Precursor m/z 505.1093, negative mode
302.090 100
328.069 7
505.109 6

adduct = [M-H]-
candidate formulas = C25H27ClO7S (-0.1 ppm), C27H23F5S2 (+0.9 ppm), C27H16ClFN8 (-0.9 ppm), C24H16F6N4O2 (-2.3 ppm); 269 CHNOPSFCl formulas within 5 ppm
formula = C24H16F6N4O2
fragments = 302.090 C16H11F3N3-
smiles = N#Cc1ccc(CC(=NNC(=O)Nc2ccc(OC(F)(F)F)cc2)c2cccc(C(F)(F)F)c2)cc1
name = Metaflumizone
instrument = Orbitrap ID-X
collision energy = NCE 15%
